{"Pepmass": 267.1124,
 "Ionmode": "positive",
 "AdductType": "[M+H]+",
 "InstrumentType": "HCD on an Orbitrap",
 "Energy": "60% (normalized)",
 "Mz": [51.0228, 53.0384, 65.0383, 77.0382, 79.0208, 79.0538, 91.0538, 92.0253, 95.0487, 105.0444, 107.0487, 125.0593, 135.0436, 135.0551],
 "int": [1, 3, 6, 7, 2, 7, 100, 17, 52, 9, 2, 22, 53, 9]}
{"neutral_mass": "266.1055", "formula": "C16H14N2O2", "rdbe": "11", "name": "3-benzyl-5-(4-methoxyphenyl)-1,2,4-oxadiazole", "smiles": "O(C)c1ccc(-c2nc(Cc3ccccc3)no2)cc1"}
